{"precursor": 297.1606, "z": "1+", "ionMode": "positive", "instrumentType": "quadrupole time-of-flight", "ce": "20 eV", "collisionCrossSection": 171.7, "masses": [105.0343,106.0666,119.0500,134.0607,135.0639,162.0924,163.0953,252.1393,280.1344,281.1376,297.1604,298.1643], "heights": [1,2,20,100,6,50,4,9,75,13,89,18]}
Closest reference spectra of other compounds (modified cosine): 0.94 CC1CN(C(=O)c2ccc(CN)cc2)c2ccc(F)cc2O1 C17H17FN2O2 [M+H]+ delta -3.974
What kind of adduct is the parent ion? [M+H]+
Write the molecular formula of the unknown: C18H20N2O2
Give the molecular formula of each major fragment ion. 280.1344 C18H18NO2+, 162.0924 C10H12NO+, 134.0607 C8H8NO+
SMILES: Cc1ccc2c(c1)OC(C)CN2C(=O)c1ccc(CN)cc1
